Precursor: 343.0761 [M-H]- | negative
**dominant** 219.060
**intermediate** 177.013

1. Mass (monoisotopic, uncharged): 344.0831
2. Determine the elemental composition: C17H16N2O4S
3. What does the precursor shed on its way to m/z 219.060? C6H4O3
4. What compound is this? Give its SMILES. CC1CCc2c(sc3ncn(Cc4cc(C(=O)O)co4)c(=O)c23)C1
5. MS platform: Bruker timsTOF Pro 2
6. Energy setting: 40 eV
7. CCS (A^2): 204.8
